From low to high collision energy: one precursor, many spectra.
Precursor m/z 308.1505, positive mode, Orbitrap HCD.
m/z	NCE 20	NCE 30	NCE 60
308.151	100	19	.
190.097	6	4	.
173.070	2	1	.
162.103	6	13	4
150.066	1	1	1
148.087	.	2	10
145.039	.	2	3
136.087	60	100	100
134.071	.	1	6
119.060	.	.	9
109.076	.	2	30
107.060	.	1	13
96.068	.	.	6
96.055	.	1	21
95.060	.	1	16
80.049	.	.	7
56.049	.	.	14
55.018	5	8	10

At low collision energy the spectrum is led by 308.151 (C17H18N5O+); at high energy, 136.087 (C7H10N3+) takes over.
ADDUCT: [M+H]+
FRAGMENTS: 162.103 C9H12N3+; 136.087 C7H10N3+; 109.076 C6H9N2+; 107.060 C6H7N2+; 96.055 C4H6N3+; 95.060 C5H7N2+; 56.049 C3H6N+
FORMULA: C17H17N5O
SMILES: Cc1cnc(C)c(N2CC(c3nc(-c4ccccc4)no3)C2)n1
